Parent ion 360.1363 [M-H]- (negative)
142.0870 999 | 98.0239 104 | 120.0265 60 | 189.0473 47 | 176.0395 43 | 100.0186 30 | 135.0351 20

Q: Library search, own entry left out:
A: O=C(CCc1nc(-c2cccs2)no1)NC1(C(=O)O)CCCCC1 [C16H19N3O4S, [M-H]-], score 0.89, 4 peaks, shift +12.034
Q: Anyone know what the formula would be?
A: C18H20FN3O4
Q: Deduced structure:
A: C1CCCCC1(NC(=O)CCc1nc(-c2ccc(F)cc2)no1)C(=O)O
Q: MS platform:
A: Bruker timsTOF Pro 2
Q: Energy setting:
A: 60 eV
Q: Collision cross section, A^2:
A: 188.7
